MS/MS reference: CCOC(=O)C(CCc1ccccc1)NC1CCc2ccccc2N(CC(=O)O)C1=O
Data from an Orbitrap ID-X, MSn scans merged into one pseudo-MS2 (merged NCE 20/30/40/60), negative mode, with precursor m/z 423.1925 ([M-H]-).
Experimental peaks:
STRONG (> 30 %): m/z 116.050 [C8H6N-], 130.066 [C9H8N-], 174.092 [C11H12NO-], 423.192 [C24H27N2O5-]
MEDIUM (5–30 %): m/z 91.055 [C7H7-], 144.081 [C10H10N-], 157.077 [C10H9N2-], 170.061 [C11H8NO-], 172.076 [C11H10NO-], 187.087 [C11H11N2O-], 218.082 [C12H12NO3-], 231.077 [C12H11N2O3-]
